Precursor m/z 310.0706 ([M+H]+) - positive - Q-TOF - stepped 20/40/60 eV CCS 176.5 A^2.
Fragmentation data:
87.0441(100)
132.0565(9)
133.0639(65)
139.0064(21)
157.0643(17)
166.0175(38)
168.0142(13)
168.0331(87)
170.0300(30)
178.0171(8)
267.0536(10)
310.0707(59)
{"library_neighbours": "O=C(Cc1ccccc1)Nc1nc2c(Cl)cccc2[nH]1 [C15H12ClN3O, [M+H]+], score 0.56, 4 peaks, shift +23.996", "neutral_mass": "309.0629", "candidate_formulas": "C6H15F3N5O2PS (-0.9 ppm), C12H12ClN5O3 (+1.5 ppm), C18H15NS2 (-4.1 ppm), C18H7N5O (-5.6 ppm), C6H12F4N5O3P (+6.3 ppm); 64 CHNOPSFCl formulas within 10 ppm", "formula": "C12H12ClN5O3", "precursor_ion": "C12H13ClN5O3+", "fragments": "87.0441 C4H7O2+", "groups": "amide, benzene ring, aryl chloride", "smiles": "O=C(Nc1cc(-n2cnnn2)ccc1Cl)C1COCCO1"}
